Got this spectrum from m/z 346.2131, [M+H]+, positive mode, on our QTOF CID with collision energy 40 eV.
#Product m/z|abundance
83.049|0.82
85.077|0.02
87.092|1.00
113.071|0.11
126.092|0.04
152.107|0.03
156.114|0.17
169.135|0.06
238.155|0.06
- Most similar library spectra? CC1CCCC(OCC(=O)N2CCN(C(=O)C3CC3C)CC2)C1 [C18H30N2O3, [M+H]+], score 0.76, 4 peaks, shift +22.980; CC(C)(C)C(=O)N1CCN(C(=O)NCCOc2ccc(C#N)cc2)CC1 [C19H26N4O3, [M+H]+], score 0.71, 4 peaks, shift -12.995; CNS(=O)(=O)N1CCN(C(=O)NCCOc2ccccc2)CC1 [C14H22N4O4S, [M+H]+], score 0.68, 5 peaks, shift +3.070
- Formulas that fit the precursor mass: C10H29FN7O3P (+1.4 ppm), C19H27N3O3 (+1.7 ppm), C16H31ClF3NO (+3.5 ppm), C14H28ClN7O (+4.2 ppm), C13H28N7O2P (+4.7 ppm); 27 CHNOPSFCl formulas within 10 ppm
- Formula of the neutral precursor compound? C19H27N3O3
- Annotate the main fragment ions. 238.155 C12H20N3O2+; 169.135 C9H17N2O+; 156.114 C7H14N3O+; 152.107 C9H14NO+; 126.092 C7H12NO+; 113.071 C5H9N2O+; 87.092 C4H11N2+; 83.049 C5H7O+
- Annotated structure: C1C(C)C1C(=O)N1CCN(C(=O)NCCOc2ccc(C)cc2)CC1
